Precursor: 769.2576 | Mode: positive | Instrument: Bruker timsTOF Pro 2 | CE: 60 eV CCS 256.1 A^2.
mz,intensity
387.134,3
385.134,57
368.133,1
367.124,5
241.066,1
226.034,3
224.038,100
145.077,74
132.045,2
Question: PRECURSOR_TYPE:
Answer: [2M+H]+
Question: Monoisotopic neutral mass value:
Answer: 384.1256
Question: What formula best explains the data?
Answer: C19H20N4O3S
Question: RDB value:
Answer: 12
Question: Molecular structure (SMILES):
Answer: O=C(NCCc1nc2ccccc2[nH]1)c1ccc(N2CCCS2(=O)=O)cc1
